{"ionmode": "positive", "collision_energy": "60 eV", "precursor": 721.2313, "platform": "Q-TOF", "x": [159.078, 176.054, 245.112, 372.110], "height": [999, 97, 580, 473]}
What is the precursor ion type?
[2M+Na]+
Computed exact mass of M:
349.1193
What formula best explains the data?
C17H20ClN3O3
Proposed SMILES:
COC(=O)C1CCc2nnc(C(C)Oc3cccc(Cl)c3)n2CC1
Compound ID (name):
methyl 3-[1-(3-chlorophenoxy)ethyl]-5H,6H,7H,8H,9H-[1,2,4]triazolo[4,3-a]azepine-7-carboxylate
